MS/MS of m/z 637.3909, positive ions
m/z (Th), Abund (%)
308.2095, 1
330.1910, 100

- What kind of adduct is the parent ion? [2M+Na]+
- Based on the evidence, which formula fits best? C15H25N5O2
- Which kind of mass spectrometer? Bruker timsTOF Pro 2
- Which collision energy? 20 eV
- Collision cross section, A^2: 257.1
